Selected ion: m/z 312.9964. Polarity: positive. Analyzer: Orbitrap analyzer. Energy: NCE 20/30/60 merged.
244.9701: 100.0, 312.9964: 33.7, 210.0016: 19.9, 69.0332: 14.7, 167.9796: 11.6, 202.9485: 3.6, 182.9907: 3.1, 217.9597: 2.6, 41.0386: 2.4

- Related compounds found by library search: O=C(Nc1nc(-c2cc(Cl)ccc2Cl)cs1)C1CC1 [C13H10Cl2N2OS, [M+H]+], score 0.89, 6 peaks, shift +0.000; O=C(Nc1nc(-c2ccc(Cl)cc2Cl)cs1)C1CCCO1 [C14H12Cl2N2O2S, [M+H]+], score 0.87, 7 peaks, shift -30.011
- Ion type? [M+H]+
- Possible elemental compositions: C13H10Cl2N2OS (+0.1 ppm), C11H3ClF6N2 (+0.7 ppm), C8H7ClF2N4O3S (-1.4 ppm), C9H2F6N4S (-4.2 ppm); 42 CHNOPSFCl formulas within 5 ppm
- Which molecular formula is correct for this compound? C13H10Cl2N2OS
- Name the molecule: N-[4-(3,4-dichlorophenyl)-1,3-thiazol-2-yl]cyclopropanecarboxamide
- Which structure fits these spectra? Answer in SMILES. O=C(Nc1nc(-c2ccc(Cl)c(Cl)c2)cs1)C1CC1
